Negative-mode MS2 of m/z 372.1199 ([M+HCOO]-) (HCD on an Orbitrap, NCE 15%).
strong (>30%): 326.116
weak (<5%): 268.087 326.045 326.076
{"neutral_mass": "327.1219", "candidate_formulas": "C17H17N3O4 (-0.6 ppm), C18H18FN3S (+3.5 ppm), C11H26N3O2PS2 (+3.9 ppm), C8H16F3N9S (+4.7 ppm); 25 CHNOPSFCl formulas within 5 ppm", "formula": "C17H17N3O4", "fragments": "326.116 C17H16N3O4-", "neutral_losses": "CH2O2 (formic acid from the adduct) to 326.116", "smiles": "c1(C2CC2)cc(C(=O)Nc2ccc(OCC(N)=O)cc2)cc(=O)[nH]1"}
